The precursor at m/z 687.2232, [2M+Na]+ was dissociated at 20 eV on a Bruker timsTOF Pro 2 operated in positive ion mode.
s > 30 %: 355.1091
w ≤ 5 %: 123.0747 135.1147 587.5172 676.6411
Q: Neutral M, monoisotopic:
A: 332.1172
Q: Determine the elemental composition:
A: C17H17FN2O4
Q: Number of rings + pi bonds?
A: 10
Q: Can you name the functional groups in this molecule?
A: carboxylic acid, amide, benzene ring, piperidine, aryl fluoride
Q: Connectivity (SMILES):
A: O=C(O)C1CCCN(C(=O)Cc2coc(-c3ccc(F)cc3)n2)C1
